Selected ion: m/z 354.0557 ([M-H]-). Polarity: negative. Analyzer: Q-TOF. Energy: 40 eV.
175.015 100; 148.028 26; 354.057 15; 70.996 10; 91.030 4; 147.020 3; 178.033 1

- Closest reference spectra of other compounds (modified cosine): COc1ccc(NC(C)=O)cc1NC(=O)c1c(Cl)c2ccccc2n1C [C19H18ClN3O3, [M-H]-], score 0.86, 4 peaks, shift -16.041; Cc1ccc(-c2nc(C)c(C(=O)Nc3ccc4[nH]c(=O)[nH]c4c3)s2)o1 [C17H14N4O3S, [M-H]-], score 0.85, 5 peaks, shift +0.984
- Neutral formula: C17H13N3O4S
- Formula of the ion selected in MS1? C17H12N3O4S-
- Annotation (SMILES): Cc1ccc(-c2nc(C)c(C(=O)Nc3ccc4oc(=O)[nH]c4c3)s2)o1
